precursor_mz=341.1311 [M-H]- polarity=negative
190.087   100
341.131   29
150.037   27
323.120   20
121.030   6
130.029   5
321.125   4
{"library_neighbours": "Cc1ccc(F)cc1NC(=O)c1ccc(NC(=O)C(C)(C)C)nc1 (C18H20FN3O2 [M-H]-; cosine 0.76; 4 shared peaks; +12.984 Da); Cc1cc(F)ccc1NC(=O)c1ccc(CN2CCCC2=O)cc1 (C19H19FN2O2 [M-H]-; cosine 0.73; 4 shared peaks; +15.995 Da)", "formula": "C19H19FN2O3", "smiles": "c1cc(C(=O)N2CCOCC2)ccc1C(=O)Nc1cccc(F)c1C", "instrument": "Bruker timsTOF Pro 2", "collision_energy": "40 eV", "ccs": "189.6"}
